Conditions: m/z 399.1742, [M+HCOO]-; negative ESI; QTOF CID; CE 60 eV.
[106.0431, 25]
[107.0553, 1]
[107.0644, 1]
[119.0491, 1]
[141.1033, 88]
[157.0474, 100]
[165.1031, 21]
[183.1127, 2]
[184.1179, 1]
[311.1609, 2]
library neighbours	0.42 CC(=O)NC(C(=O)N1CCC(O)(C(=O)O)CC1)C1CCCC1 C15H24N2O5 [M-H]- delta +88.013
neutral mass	354.1755
formula	C18H24F2N2O3
fragments	165.1031 C9H13N2O-, 157.0474 C8H7F2O-, 141.1033 C7H13N2O-
groups	amide, benzene ring
smiles	CC(=O)NC1(C(=O)NCCc2ccc(OC(F)F)cc2)CCCCC1
